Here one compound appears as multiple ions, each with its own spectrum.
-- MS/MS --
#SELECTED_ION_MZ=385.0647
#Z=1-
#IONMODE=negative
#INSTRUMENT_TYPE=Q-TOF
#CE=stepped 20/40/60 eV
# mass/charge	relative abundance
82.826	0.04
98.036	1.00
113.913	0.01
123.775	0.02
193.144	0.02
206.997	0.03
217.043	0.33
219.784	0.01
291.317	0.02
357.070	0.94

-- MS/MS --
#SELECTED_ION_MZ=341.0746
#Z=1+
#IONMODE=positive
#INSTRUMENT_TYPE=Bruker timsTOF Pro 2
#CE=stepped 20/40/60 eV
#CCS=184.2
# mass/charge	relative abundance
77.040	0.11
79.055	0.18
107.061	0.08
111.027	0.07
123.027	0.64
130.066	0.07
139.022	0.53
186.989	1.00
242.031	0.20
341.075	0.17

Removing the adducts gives 340.0665 from 385.0647 as [M+HCOO]-; 340.0673 from 341.0746 as [M+H]+.
Formula	C13H16N4O3S2
Fragments	from the [M+H]+ precursor, 242.031 C10H12NO2S2+, 186.989 C7H7O2S2+, 123.027 C7H7S+, 79.055 C6H7+, 77.040 C6H5+
Smiles	CSc1ccc(S(=O)(=O)N2CC(n3cc(CO)nn3)C2)cc1
